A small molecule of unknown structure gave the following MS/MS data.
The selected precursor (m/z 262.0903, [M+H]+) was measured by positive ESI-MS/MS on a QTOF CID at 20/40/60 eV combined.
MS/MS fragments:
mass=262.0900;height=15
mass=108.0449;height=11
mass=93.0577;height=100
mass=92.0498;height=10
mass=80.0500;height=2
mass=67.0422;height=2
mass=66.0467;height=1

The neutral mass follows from [M+H]+ as 262.0903 - 1.0073 = 261.0830 Da.
Note: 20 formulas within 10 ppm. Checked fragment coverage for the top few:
C7H15N7S2 0.0 ppm, 100%
C12H9F2N5 +1.6 ppm, 100%
C14H15NO2S +2.6 ppm, 100%
C9H10F3N5O -2.8 ppm, 100%
C10H15NO7 -7.0 ppm, 100%
The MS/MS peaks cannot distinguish C14H15NO2S from C7H15N7S2. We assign C14H15NO2S (+2.6 ppm error, RDBE 8).
Candidate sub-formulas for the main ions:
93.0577 C6H7N+, loss of C8H9O2S
92.0498 C6H6N+, loss of C8H10O2S
Proposed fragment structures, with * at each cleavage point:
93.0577 *Cc1ccncc1
92.0498 *Cc1ccncc1
These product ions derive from Cc1ccc(C)c(S(=O)(=O)Cc2ccncc2)c1, molecular formula C14H15NO2S.
